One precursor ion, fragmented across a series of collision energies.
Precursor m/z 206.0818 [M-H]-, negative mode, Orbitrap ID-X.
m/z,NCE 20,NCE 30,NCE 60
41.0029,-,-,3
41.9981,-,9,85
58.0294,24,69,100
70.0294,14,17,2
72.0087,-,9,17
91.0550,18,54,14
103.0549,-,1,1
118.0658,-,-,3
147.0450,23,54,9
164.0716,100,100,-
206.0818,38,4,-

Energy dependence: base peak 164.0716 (C9H10NO2-) at low CE -> 58.0294 (C2H4NO-) at high CE.
Fragments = 164.0716 C9H10NO2-, 147.0450 C9H7O2-, 91.0550 C7H7-, 72.0087 C2H2NO2-, 70.0294 C3H4NO-, 58.0294 C2H4NO-, 41.9981 CNO-
Formula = C11H13NO3
Class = Carboxylic acids and derivatives / Amino acids, peptides, and analogues
Np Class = Amino acids and Peptides > Small peptides > Dipeptides
Smiles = CC(=O)NC(Cc1ccccc1)C(=O)O
Name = N-Acetyl-L-phenylalanine
Reported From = Caenorhabditis elegans
